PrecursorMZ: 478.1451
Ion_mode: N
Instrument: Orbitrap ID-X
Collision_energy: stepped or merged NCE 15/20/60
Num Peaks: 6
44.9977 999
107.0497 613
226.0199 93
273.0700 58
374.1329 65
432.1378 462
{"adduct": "[M+HCOO]-", "formula": "C24H23N3O3S", "precursor_ion": "C25H24N3O5S-", "smiles": "CCN1C(=O)c2cccnc2Sc2cc(CNC(=O)COc3cccc(C)c3)ccc21", "name": "N-[(6-ETHYL-5-OXO-5,6-DIHYDROPYRIDO[2,3-B][1,5]BENZOTHIAZEPIN-9-YL)METHYL]-2-(3-METHYLPHENOXY)ACETAMIDE"}
